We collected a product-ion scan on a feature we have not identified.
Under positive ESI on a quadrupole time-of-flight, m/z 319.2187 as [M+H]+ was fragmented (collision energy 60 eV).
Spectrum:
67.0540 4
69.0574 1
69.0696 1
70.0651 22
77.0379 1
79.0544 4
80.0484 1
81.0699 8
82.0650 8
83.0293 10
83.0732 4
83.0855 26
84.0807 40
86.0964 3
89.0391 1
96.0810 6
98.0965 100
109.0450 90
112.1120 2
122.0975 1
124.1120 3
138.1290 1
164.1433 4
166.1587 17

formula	C19H27FN2O
groups	amide, tertiary amine, benzene ring, piperidine, aryl fluoride
smiles	O=C(Cc1cccc(F)c1)NC1CCN(CC2CCCC2)CC1
name	N-[1-(cyclopentylmethyl)piperidin-4-yl]-2-(3-fluorophenyl)acetamide
